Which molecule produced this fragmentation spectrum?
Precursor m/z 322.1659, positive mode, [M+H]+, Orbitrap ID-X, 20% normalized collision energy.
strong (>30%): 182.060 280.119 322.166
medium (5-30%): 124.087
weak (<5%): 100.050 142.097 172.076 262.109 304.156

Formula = C18H19N5O
Smiles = CC(C)n1ncnc1CNC(=O)c1cncc(-c2ccccc2)c1
